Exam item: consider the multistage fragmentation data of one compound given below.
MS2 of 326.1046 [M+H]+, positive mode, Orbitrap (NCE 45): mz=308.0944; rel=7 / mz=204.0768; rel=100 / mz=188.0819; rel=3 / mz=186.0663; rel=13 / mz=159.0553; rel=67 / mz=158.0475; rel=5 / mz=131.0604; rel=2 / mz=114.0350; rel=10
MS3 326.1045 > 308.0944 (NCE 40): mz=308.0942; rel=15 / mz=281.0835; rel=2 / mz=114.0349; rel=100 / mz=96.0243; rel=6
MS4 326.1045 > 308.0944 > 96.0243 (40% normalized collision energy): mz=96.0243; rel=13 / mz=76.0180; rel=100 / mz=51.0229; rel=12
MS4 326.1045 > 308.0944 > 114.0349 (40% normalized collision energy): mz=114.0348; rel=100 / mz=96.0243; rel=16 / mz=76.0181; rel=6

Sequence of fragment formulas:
C16H13FN5O2+ -(H2O)-> C16H11FN5O+ -(C11H8N4O)-> C5H3FN+
formula	C16H12FN5O2
smiles	c1(C)cc(Oc2cncnc2)cc(C(=O)Nc2ccc(F)cn2)n1
name	Auglurant
